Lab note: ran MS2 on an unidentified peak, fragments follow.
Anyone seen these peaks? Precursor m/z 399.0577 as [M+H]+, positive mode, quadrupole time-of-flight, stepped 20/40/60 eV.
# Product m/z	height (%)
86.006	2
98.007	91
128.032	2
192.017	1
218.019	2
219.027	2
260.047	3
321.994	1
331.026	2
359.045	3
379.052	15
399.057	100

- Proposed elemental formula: C13H14F4N4O2S2
- Functional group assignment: sulfonamide, pyridine, thiazole, trifluoromethyl
- Structure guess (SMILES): O=S(=O)(NCCCF)c1cnc(NCc2nccs2)c(C(F)(F)F)c1
